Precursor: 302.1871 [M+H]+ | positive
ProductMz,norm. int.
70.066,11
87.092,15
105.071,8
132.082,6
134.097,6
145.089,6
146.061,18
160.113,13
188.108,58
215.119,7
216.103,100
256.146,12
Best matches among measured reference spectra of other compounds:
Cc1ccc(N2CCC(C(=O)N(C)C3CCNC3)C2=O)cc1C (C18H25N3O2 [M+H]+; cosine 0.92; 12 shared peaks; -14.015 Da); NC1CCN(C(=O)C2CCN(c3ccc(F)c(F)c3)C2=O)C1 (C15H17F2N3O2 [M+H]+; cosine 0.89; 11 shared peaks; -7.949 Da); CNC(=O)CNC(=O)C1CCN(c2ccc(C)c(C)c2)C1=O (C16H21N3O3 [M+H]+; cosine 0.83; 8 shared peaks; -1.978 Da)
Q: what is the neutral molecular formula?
C17H23N3O2
Any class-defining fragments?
70.066 = pyrrolinium (proline/pyrrolidine immonium)
Connectivity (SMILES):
Cc1ccc(N2CCC(C(=O)N3CCC(N)C3)C2=O)cc1C
Chemical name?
3-[(3R)-3-aminopyrrolidine-1-carbonyl]-1-(3,4-dimethylphenyl)pyrrolidin-2-one
MS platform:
Bruker timsTOF Pro 2
Collision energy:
40 eV
